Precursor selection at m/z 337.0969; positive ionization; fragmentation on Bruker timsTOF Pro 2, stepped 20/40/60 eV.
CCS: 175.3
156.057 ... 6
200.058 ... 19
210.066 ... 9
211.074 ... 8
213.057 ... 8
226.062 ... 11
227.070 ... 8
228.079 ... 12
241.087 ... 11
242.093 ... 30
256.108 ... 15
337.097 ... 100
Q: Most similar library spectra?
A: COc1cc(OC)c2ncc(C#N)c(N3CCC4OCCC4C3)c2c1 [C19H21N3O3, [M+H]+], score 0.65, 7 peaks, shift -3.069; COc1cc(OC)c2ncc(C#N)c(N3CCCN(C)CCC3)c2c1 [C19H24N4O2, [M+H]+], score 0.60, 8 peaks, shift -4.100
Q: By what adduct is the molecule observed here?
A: [M+H]+
Q: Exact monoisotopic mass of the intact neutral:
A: 336.0892
Q: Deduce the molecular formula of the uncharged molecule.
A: C14H16N4O4S
Q: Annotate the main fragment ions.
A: 256.108 C14H14N3O2+; 242.093 C13H12N3O2+; 200.058 C11H8N2O2+
Q: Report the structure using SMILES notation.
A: COc1cc(OC)c2ncc(C#N)c(NCCS(N)(=O)=O)c2c1
